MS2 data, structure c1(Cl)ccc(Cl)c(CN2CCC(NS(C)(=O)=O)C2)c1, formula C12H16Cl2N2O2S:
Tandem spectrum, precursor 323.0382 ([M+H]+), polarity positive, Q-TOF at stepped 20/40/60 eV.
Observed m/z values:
```text
83.060 (I=4);
89.039 (I=5);
99.000 (I=3);
123.000 (I=17);
124.008 (I=6);
132.961 (I=3);
158.977 (I=100);
323.039 (I=52)
```
CCS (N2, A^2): 166.7
